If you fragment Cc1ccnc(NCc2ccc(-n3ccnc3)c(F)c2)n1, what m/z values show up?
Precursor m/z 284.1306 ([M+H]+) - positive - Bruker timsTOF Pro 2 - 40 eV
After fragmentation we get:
INTENSE, above 30% of base peak at m/z 176.075, 175.067.
MODERATE, 5-30% at m/z 148.056, 284.131, 156.068.
FAINT, below 5% at m/z 155.060, 163.067.
